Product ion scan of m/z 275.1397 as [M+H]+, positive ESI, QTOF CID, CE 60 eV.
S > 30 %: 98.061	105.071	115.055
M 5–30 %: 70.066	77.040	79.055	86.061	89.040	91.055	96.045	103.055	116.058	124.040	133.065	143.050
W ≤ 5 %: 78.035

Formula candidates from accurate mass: C12H19FN2O4 (-1.7 ppm), C15H18N2O3 (+2.5 ppm), C11H22F3O2P (+5.4 ppm), C9H20F2N2O5 (-5.9 ppm); 19 CHNOPSFCl formulas within 10 ppm. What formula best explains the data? C15H18N2O3. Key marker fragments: 91.055 = benzyl/tropylium, 77.040 = phenyl, 70.066 = pyrrolinium (proline/pyrrolidine immonium). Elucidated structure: NC(=O)C1CCN(C(=O)C2(O)Cc3ccccc3C2)C1. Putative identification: 1-(2-hydroxy-2,3-dihydro-1H-indene-2-carbonyl)pyrrolidine-3-carboxamide.
